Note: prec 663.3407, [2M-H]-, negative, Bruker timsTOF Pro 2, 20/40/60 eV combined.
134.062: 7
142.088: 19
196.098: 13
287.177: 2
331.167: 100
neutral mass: 332.1736
formula: C18H24N2O4
smiles: Cc1ccccc1C(=O)NCCC(=O)NC1(C(=O)O)CCCCC1
name: 1-{3-[(2-methylphenyl)formamido]propanamido}cyclohexane-1-carboxylic acid
